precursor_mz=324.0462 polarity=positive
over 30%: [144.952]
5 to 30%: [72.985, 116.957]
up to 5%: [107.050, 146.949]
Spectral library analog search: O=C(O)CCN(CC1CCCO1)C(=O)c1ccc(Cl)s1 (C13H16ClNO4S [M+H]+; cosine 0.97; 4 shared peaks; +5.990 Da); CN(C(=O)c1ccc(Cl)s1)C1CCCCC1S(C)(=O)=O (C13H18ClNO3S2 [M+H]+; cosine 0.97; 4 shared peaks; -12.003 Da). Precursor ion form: [M+H]+. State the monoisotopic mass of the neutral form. 323.0383. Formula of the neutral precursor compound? C15H14ClNO3S. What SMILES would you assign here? CC(C)(C(=O)O)c1ccc(NC(=O)c2ccc(Cl)s2)cc1. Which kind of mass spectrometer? Bruker timsTOF Pro 2. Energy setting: 60 eV. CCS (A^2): 179.4.
